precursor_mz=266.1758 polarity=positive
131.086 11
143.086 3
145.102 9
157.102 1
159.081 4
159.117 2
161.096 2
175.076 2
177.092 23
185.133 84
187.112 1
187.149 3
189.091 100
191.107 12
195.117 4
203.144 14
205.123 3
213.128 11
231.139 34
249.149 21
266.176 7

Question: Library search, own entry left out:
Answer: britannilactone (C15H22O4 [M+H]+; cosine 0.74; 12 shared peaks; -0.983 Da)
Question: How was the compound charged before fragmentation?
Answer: [M+NH4]+
Question: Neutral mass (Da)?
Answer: 248.1412
Question: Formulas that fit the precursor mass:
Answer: C8H20N6OS (+0.2 ppm), C12H21FO4 (-1.7 ppm), C15H20O3 (+2.9 ppm), C13H22F2S (+3.8 ppm)
Question: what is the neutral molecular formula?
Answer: C15H20O3
Question: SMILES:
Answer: C=C1C(=O)OC23C1CCC(C)C2CCC1(C)OC13
Question: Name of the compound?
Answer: Arteannuin B
Question: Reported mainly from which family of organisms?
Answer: Asteraceae
Question: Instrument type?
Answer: Orbitrap ID-X
Question: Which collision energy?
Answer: NCE 15%
